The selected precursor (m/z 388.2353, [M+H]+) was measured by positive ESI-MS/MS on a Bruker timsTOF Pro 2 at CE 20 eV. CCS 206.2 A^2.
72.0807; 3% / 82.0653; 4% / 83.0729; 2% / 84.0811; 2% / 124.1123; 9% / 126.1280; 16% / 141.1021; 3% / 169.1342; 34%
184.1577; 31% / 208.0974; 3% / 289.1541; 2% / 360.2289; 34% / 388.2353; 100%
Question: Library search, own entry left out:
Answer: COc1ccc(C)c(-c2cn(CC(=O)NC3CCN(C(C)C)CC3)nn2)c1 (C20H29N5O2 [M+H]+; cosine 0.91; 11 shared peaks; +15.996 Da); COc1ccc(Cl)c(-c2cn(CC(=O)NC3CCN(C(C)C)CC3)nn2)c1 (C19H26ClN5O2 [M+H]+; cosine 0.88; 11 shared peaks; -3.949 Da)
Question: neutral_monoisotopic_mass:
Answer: 387.2270
Question: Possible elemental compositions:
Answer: C20H29N5O3 (+2.5 ppm), C14H31F2N5O5 (-3.4 ppm), C18H26FN9 (-3.9 ppm); 45 CHNOPSFCl formulas within 10 ppm
Question: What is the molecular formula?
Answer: C20H29N5O3
Question: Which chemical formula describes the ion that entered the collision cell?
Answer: C20H30N5O3+
Question: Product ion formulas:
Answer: 169.1342 C9H17N2O+, 126.1280 C8H16N+, 124.1123 C8H14N+
Question: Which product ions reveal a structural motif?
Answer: 84.0811 = tetrahydropyridinium (piperidine type)
Question: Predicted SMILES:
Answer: COc1ccc(-c2cn(CC(=O)NC3CCN(C(C)C)CC3)nn2)cc1OC
